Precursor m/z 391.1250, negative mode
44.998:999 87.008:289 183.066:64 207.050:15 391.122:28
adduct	[M+HCOO]-
neutral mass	346.1264
formula	C15H22O9
class	Organic oxygen compounds > Organooxygen compounds > Carbohydrates and carbohydrate conjugates
smiles	COc1cc(COC2OC(CO)C(O)C(O)C2O)cc(OC)c1O
instrument	Orbitrap ID-X
collision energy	NCE 15/20/60 merged
